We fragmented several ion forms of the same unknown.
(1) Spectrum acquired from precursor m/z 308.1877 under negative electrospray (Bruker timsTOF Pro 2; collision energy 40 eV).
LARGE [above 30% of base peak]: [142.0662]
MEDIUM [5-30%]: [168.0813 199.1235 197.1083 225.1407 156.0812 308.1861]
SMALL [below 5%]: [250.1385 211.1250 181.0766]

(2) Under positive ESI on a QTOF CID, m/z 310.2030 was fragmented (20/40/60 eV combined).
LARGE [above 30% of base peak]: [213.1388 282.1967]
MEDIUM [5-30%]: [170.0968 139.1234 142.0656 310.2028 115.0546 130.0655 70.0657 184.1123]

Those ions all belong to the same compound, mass 309.1950 from 308.1877 as [M-H]-; 309.1957 from 310.2030 as [M+H]+.
{"formula": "C18H23N5", "fragments": "from the [M-H]- precursor, 199.1235 C13H15N2-, 197.1083 C13H13N2-, 168.0813 C12H10N-, 156.0812 C11H10N-, 142.0662 C10H8N-", "smiles": "CCn1nncc1CN1CCC(c2c[nH]c3ccccc23)CC1"}
